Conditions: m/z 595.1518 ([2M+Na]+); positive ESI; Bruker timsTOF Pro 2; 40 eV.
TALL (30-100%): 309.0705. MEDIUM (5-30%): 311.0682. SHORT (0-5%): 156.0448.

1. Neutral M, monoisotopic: 286.0810
2. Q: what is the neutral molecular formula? C12H18N2O2S2
3. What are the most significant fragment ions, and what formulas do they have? 309.0705 C12H18N2NaO2S2+
4. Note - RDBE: 5
5. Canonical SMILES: Cc1ccsc1CNC(=O)NCC1(O)CCSC1
